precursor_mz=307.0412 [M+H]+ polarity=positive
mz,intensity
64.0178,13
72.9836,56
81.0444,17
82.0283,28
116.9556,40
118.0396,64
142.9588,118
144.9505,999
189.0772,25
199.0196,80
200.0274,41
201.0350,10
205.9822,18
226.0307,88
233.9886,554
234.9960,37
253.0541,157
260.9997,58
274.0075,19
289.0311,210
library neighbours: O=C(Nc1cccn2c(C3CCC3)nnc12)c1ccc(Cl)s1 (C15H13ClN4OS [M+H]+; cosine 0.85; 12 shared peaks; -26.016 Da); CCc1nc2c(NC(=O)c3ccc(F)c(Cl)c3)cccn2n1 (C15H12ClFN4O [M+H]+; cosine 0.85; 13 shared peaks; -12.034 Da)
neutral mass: 306.0342
formula: C13H11ClN4OS
fragments: 289.0311 C13H10ClN4S+, 253.0541 C13H9N4S+, 144.9505 C5H2ClOS+, 142.9588 C5H2ClNS+, 118.0396 C6H4N3+
name: 5-CHLORO-N-{2-ETHYL-[1,2,4]TRIAZOLO[1,5-A]PYRIDIN-8-YL}THIOPHENE-2-CARBOXAMIDE
smiles: CCc1nc2c(NC(=O)c3ccc(Cl)s3)cccn2n1
instrument: Orbitrap ID-X
collision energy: 60% (normalized)
